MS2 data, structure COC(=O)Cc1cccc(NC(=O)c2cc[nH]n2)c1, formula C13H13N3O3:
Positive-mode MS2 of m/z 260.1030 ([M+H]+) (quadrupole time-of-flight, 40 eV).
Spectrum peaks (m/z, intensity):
#Product m/z	Intensity	annotation
95.0243	1.00	C4H3N2O+
104.0506	0.02	C7H6N+
130.0655	0.03
132.0450	0.03	C8H6NO+
145.0771	0.24
155.0611	0.04
157.0635	0.02
157.0761	0.04
172.0873	0.04	C10H10N3+
173.0715	0.09
182.0711	0.06	C11H8N3+
185.0583	0.03
200.0829	0.13	C11H10N3O+
Ion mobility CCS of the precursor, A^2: 155.4
